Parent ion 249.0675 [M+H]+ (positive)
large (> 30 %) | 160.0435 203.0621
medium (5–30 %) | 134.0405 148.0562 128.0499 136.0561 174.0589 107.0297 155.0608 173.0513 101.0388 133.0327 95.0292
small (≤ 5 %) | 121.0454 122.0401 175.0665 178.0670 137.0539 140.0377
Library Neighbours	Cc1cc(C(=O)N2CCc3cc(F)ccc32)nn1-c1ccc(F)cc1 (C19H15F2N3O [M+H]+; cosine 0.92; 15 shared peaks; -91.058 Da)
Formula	C12H9FN2O3
Rdbe	9
Groups	carboxylic acid, benzene ring, aryl fluoride
Name	1-(2-fluorophenyl)-6-methyl-4-oxo-1,4-dihydropyridazine-3-carboxylic acid
Smiles	Cc1cc(=O)c(C(=O)O)nn1-c1ccccc1F
Instrument	Bruker timsTOF Pro 2
Collision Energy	40 eV
Ccs	147.5
